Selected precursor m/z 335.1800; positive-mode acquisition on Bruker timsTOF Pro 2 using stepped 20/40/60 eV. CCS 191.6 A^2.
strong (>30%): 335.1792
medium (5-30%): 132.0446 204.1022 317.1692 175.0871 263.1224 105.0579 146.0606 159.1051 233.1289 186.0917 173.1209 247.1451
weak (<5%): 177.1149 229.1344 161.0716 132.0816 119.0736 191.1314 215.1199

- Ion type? [M+H]+
- what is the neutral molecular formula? C18H26N2O2S
- Annotation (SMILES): CCCC1SCCN1C(=O)c1ccc(N2CCC(O)CC2)cc1
